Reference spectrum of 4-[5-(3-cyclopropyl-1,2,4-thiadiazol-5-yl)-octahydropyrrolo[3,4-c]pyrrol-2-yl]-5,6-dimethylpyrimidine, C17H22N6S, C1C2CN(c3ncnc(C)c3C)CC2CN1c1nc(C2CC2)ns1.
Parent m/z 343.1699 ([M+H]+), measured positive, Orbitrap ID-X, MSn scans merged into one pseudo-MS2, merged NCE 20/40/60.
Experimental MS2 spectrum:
mzs <- c(42.0338, 68.0493, 100.0214, 109.0759, 127.0322, 136.0867, 147.0664, 174.1025, 176.0930, 186.1024, 244.1556, 343.1693)
intensities <- c(0.08, 0.12, 0.14, 0.34, 0.34, 0.16, 0.06, 0.17, 0.08, 0.06, 1.00, 0.79)
